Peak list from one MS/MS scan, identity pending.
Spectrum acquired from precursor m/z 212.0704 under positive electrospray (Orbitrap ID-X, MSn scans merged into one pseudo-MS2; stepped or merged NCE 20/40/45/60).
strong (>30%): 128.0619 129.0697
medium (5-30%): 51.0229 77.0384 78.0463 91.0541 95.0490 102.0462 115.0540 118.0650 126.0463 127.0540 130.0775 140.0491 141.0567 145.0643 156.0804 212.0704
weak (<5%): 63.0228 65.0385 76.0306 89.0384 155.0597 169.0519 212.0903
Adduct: [M+H-H2O]+
Precursor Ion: C13H10NO2+
Formula: C13H11NO3
Rdbe: 9
Groups: carboxylic acid; benzene ring; pyridine
Smiles: Cc1cccc(-c2ccc(C(=O)O)c(=O)[nH]2)c1
